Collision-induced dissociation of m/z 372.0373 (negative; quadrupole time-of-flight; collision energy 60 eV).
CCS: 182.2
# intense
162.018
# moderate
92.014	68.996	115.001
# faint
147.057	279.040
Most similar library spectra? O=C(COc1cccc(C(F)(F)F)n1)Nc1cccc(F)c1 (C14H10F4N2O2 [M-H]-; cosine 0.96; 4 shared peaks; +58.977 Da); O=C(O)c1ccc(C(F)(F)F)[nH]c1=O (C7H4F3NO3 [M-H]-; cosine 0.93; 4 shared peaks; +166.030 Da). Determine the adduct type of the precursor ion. [M-H]-. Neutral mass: 373.0441. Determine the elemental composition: C15H11ClF3N3O3. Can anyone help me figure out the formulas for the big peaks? 162.018 C6H3F3NO-, 147.057 C8H7N2O-, 92.014 C5H2NO-, 68.996 CF3-. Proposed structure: N(C)C(=O)c1cc(NC(=O)c2ccc(C(F)(F)F)[nH]c2=O)ccc1Cl.
